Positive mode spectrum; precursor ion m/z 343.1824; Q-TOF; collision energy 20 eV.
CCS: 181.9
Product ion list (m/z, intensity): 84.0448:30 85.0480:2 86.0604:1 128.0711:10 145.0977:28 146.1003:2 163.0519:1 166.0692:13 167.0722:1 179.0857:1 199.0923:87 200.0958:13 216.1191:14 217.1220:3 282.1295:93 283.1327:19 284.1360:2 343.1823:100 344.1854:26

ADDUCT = [M+H]+
FORMULA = C20H23FN2O2
SMILES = C(c1ccccc1)C(NC(=O)CC1CNCCO1)c1ccccc1F
